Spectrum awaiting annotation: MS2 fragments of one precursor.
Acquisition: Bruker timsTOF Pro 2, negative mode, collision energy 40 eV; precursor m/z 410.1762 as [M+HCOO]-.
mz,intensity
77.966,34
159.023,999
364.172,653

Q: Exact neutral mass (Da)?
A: 365.1773
Q: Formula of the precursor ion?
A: C19H28N3O5S-
Q: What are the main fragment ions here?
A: 364.172 C18H26N3O3S-, 159.023 C5H7N2O2S-, 77.966 NO2S-
Q: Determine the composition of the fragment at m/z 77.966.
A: NO2S-
Q: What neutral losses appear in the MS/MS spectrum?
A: CH2O2 (formic acid from the adduct) to 364.172
Q: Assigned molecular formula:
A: C18H27N3O3S
Q: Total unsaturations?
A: 7
Q: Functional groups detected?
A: amide, sulfonamide
Q: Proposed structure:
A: Cn1cc(S(N)(=O)=O)cc1C(=O)NCCC12CC3CC(CC(C3)C1)C2
